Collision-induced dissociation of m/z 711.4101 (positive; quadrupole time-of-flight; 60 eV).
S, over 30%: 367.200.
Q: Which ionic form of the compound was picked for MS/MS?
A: [2M+Na]+
Q: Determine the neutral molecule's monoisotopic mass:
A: 344.2100
Q: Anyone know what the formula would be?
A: C20H28N2O3
